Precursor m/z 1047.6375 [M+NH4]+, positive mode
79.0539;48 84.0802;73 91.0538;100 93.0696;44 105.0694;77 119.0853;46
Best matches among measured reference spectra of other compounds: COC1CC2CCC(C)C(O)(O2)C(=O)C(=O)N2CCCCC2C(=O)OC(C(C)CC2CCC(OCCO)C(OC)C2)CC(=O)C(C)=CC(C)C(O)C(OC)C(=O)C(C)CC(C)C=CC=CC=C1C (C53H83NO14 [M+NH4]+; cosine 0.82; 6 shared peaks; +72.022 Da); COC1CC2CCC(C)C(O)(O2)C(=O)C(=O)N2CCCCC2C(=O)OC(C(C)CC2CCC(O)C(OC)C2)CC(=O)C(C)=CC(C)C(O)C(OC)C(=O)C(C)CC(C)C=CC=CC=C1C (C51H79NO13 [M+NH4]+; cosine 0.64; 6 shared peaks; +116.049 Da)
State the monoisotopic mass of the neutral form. 1029.6025
State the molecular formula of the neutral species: C56H87NO16
Molecular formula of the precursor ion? C56H91N2O16+
Which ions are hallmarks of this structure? 84.0802 = tetrahydropyridinium (piperidine type)
Likely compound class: Phenylpropanoids and polyketides > Macrolide lactams
Write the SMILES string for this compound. COC1CC2CCC(C)C(O)(O2)C(=O)C(=O)N2CCCCC2C(=O)OC(C(C)CC2CCC(OC(=O)C(C)(CO)CO)C(OC)C2)CC(=O)C(C)C=C(C)C(O)C(OC)C(=O)C(C)CC(C)C=CC=CC=C1C
Substance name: Temsirolimus
MS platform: Orbitrap ID-X
Energy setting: merged NCE 15/20/60
